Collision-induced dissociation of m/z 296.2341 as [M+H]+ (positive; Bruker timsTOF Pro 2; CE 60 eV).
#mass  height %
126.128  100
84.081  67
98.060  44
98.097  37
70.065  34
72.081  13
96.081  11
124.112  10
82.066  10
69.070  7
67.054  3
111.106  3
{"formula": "C16H29N3O2", "smiles": "CCCN1CCC(N(C)C(=O)CC2CCCC(=O)N2)CC1"}
